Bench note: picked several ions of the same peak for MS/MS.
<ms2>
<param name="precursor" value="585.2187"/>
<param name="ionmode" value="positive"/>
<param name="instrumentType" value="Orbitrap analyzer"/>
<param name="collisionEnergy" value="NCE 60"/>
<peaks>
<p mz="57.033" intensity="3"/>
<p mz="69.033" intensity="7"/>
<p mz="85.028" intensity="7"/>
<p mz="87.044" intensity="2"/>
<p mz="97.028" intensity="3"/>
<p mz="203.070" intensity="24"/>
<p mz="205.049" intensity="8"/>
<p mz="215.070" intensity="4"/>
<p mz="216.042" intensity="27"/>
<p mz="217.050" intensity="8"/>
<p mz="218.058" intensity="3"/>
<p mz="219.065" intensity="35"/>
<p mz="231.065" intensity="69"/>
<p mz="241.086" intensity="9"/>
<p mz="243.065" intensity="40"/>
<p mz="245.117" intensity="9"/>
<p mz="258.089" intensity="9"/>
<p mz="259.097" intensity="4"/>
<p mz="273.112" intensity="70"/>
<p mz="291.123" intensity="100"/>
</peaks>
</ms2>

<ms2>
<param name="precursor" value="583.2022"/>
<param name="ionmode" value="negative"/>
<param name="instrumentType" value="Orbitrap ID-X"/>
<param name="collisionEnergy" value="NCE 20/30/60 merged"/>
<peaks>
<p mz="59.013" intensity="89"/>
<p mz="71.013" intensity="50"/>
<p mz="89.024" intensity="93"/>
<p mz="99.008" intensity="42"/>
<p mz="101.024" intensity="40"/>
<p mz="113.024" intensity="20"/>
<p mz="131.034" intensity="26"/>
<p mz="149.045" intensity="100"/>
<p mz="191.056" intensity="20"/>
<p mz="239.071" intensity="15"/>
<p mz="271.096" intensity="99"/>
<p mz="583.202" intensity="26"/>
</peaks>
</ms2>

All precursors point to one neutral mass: 584.2114 from 585.2187 as [M+H]+; 584.2095 from 583.2022 as [M-H]-.
{"formula": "C27H36O14", "fragments": "from the [M-H]- precursor, 271.096 C16H15O4-; 149.045 C5H9O5-; 89.024 C3H5O3-; 71.013 C3H3O2-; 59.013 C2H3O2-", "smiles": "COc1c2c(cc3oc(C)cc(=O)c13)OC(C(C)(C)OC1OC(COC3OCC(O)(CO)C3O)C(O)C(O)C1O)C2"}
